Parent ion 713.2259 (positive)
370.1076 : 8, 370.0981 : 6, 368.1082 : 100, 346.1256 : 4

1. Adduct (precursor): [2M+Na]+
2. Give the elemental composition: C14H23N3O3S2
3. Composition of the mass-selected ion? C28H46N6NaO6S4+
4. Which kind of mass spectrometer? Bruker timsTOF Pro 2
5. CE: 20 eV
6. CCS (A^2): 273.6
